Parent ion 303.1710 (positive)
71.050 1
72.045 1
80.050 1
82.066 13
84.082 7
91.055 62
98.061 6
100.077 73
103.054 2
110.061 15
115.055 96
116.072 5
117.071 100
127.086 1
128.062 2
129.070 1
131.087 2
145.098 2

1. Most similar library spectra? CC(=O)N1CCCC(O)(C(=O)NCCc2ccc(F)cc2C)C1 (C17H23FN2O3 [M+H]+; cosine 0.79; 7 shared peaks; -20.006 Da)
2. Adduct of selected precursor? [M+H]+
3. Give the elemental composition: C17H22N2O3
4. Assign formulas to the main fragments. 117.071 C9H9+; 115.055 C9H7+; 110.061 C6H8NO+; 100.077 C5H10NO+; 98.061 C5H8NO+; 91.055 C7H7+; 84.082 C5H10N+; 82.066 C5H8N+
5. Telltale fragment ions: 91.055 = benzyl/tropylium; 84.082 = tetrahydropyridinium (piperidine type)
6. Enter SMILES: NC(=O)C1(O)CCCN(C(=O)CCC=Cc2ccccc2)C1
7. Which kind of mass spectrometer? Bruker timsTOF Pro 2
8. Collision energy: 60 eV
9. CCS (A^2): 168.3
